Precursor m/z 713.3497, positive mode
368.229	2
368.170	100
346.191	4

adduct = [2M+Na]+
formula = C17H23N5O3
precursor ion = C34H46N10NaO6+
instrument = Bruker timsTOF Pro 2
collision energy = 20 eV
ccs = 267.9
